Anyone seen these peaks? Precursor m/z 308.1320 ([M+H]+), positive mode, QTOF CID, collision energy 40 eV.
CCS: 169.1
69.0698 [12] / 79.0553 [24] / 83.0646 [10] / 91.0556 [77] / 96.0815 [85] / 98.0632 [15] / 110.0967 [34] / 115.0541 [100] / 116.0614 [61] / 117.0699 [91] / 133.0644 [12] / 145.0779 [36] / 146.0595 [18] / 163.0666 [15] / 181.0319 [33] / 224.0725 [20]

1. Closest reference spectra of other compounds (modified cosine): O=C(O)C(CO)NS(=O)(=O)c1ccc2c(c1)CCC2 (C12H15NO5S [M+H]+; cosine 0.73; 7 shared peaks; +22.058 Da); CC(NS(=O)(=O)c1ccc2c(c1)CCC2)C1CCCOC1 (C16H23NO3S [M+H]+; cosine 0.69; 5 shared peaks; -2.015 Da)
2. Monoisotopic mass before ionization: 307.1242
3. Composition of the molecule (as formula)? C16H21NO3S
4. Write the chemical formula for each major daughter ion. 117.0699 C9H9+, 116.0614 C9H8+, 115.0541 C9H7+, 96.0815 C6H10N+, 91.0556 C7H7+
5. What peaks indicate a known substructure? 91.0556 = benzyl/tropylium
6. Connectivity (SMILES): O=S(=O)(c1ccc(C2CC2)cc1)N1CCOCC2(CC2)C1
